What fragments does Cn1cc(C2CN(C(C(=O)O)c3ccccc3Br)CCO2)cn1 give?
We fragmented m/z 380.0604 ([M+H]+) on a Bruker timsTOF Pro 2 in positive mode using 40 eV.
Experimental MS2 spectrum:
INTENSE: 168.114 [C8H14N3O+], 167.106, 136.088 [C7H10N3+], 134.037
MODERATE: 125.071 [C6H9N2O+], 123.080, 109.077 [C6H9N2+], 107.061 [C6H7N2+]
